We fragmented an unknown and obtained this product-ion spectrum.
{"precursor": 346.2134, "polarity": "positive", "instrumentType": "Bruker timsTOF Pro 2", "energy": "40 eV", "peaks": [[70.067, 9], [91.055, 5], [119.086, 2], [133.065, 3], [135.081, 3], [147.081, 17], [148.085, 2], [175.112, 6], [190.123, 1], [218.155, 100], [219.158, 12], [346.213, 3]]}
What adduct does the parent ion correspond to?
[M+H]+
MONOISOTOPIC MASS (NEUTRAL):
345.2052
What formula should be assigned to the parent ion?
C19H28N3O3+
Which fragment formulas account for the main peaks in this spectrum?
218.155 C14H20NO+; 175.112 C12H15O+; 147.081 C10H11O+; 135.081 C9H11O+; 91.055 C7H7+; 70.067 C4H8N+
Which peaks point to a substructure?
91.055 = benzyl/tropylium
So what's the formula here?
C19H27N3O3
Total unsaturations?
8
Annotated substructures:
amide, lactam, tertiary amine, benzene ring, piperidine, piperazine
Exam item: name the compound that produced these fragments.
4-{2-[4-(2-ethoxyphenyl)piperidin-1-yl]acetyl}piperazin-2-one
Suggested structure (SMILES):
CCOc1ccccc1C1CCN(CC(=O)N2CCNC(=O)C2)CC1
